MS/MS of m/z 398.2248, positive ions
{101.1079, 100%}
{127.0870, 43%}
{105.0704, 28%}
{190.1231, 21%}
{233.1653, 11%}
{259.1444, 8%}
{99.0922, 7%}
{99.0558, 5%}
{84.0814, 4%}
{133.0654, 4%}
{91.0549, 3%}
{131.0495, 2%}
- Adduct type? [M+H]+
- Formulas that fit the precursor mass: C23H28FN3O2 (+2.4 ppm), C16H25F2N9O (+6.3 ppm), C28H28FN (-7.7 ppm); 56 CHNOPSFCl formulas within 10 ppm
- Formula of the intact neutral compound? C23H28FN3O2
- Peak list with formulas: 127.0870 C6H11N2O+, 105.0704 C8H9+, 101.1079 C5H13N2+
- SMILES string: O=C(CCc1ccccc1)N1CCCN(C(=O)NCCc2ccc(F)cc2)CC1
- Instrument: Bruker timsTOF Pro 2
- Energy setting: 40 eV
- Collision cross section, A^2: 189.3
